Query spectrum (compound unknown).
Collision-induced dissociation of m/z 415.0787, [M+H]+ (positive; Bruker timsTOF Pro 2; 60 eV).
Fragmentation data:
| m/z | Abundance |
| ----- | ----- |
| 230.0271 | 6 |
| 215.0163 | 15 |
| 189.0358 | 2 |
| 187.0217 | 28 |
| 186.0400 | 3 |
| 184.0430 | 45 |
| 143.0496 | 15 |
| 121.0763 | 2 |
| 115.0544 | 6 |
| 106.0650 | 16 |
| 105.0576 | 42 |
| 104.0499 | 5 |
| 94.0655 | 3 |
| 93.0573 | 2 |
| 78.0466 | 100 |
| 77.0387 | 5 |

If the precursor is [M+H]+, then M = 415.0787 - 1.0073 = 414.0714 Da.
Formula: C20H18N2O4S2, +1.5 ppm, RDBE 13 (one of 278 candidates at 10 ppm).
Assign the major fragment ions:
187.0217 C11H7OS+, loss of C9H12N2O3S
184.0430 C8H10NO2S+, loss of C12H9NO2S
106.0650 C7H8N+, loss of C13H11NO4S2
105.0576 C7H7N+, loss of C13H12NO4S2
78.0466 C6H6+, loss of C14H13N2O4S2
Compound: CS(=O)(=O)Nc1cccc(CNC(=O)c2cc3c(s2)-c2ccccc2OC3)c1; Formula: C20H18N2O4S2
